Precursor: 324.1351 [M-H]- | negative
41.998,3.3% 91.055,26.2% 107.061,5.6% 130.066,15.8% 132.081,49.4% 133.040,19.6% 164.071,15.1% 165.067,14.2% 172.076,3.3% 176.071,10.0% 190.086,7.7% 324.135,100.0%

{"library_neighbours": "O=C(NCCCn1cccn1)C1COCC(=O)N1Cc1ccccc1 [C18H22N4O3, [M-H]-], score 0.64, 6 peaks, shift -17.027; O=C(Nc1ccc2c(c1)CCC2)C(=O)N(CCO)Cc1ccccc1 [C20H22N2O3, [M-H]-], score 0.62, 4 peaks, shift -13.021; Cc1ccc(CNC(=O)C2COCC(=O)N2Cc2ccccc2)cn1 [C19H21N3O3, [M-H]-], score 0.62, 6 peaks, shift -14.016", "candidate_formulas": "C16H21F2N3S (-0.1 ppm), C18H19N3O3 (-0.8 ppm), C12H20N7O2P (+2.4 ppm), C13H22F3N3OS (-3.7 ppm), C12H25Cl2N5O (-3.8 ppm); 19 CHNOPSFCl formulas within 5 ppm", "formula": "C18H19N3O3", "rdbe": "11", "smiles": "O=C(NCc1ccccn1)C1COCC(=O)N1Cc1ccccc1", "instrument": "Orbitrap ID-X, MSn scans merged into one pseudo-MS2", "collision_energy": "NCE 20/30/40/60 merged"}
